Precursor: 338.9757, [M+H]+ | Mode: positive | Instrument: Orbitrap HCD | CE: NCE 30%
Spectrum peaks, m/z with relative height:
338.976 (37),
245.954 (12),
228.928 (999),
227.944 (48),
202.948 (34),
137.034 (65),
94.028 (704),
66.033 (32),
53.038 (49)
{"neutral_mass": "337.9684", "precursor_ion": "C14H9Cl2N2O2S+", "fragments": "228.928 C9H3Cl2OS+, 137.034 C6H5N2O2+, 94.028 C5H4NO+", "formula": "C14H8Cl2N2O2S", "rdbe": "11", "groups": "amide, benzene ring, furan, thiophene, aryl chloride", "smiles": "O=C(NN=Cc1ccoc1)c1sc2cccc(Cl)c2c1Cl", "name": "3,4-dichloro-N'-(3-furylmethylene)-1-benzothiophene-2-carbohydrazide"}
